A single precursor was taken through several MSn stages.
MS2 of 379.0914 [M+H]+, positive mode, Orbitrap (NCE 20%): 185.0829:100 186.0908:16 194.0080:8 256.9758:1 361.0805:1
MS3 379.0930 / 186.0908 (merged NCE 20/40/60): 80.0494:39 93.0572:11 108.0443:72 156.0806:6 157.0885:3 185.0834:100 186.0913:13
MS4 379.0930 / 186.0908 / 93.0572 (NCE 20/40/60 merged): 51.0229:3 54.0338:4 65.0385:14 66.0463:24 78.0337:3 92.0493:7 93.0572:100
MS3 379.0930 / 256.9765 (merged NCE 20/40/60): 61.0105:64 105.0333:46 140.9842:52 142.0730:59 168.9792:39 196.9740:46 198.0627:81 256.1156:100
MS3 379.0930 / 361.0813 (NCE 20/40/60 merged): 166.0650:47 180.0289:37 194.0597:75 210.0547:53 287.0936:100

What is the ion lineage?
C20H15N2O6+, minus C8H3NO5 gives C12H12NO+, minus C6H5O gives C6H7N+
C20H15N2O6+, minus H2O gives C20H13N2O5+
formula: C20H14N2O6
smiles: O=C(Nc1ccc(Oc2ccccc2)cc1)c1cccc([N+](=O)[O-])c1C(=O)O
